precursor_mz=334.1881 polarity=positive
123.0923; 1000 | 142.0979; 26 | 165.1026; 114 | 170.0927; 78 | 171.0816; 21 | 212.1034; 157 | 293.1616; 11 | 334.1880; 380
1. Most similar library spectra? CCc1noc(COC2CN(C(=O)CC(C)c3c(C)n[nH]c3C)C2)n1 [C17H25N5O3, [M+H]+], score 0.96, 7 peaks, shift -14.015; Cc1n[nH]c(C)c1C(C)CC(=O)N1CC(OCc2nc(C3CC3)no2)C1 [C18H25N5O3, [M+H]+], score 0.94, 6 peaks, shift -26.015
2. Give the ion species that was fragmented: [M+H]+
3. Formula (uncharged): C16H23N5O3
4. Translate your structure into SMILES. C(=O)(CC(C)c1c(C)n[nH]c1C)N1CC(OCc2nc(C)no2)C1
5. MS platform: Bruker timsTOF Pro 2
6. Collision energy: 20 eV
7. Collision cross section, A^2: 173.3
